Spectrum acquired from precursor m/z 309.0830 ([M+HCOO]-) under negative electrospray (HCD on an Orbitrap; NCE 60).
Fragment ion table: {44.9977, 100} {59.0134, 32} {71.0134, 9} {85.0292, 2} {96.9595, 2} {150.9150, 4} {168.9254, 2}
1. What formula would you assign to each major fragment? 71.0134 C3H3O2-, 59.0134 C2H3O2-, 44.9977 CHO2-
2. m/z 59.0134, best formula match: C2H3O2-
3. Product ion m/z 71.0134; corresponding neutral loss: C8H14O8
4. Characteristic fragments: 59.0134 = acetate or sugar cross-ring ion
5. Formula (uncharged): C10H16O8
6. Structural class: Organic oxygen compounds > Organooxygen compounds > Carbohydrates and carbohydrate conjugates
7. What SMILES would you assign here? O=C1CC(OC2OC(CO)C(O)C(O)C2O)CO1
8. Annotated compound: Kinsenoside
9. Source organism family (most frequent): Orchidaceae
